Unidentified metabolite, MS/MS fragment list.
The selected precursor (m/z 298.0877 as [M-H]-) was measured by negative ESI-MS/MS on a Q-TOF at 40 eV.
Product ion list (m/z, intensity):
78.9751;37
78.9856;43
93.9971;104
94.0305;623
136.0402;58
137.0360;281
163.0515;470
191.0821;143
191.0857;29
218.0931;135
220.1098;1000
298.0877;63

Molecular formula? C12H17N3O4S
Groups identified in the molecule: amide, phenol, sulfonamide, pyridine, piperidine
Tentative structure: CS(=O)(=O)N1CCC(NC(=O)c2ncccc2O)CC1
